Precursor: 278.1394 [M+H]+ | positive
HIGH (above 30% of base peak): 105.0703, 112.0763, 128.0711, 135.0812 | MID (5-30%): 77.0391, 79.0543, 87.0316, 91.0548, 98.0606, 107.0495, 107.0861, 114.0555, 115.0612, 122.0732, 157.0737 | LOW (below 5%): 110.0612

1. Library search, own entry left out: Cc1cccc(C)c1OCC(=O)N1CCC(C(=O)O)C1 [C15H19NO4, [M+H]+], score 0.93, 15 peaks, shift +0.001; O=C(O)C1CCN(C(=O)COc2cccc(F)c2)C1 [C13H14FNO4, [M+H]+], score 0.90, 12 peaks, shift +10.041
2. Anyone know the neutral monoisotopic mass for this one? 277.1314
3. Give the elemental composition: C15H19NO4
4. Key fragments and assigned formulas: 135.0812 C9H11O+, 128.0711 C6H10NO2+, 114.0555 C5H8NO2+, 112.0763 C6H10NO+, 105.0703 C8H9+
5. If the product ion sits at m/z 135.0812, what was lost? C6H9NO3
6. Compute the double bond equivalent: 7
7. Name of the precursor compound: 1-[2-(3,4-dimethylphenoxy)acetyl]pyrrolidine-3-carboxylic acid
8. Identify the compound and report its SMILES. Cc1ccc(OCC(=O)N2CCC(C(=O)O)C2)cc1C
9. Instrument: Bruker timsTOF Pro 2
10. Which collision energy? 40 eV
11. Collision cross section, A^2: 169.9
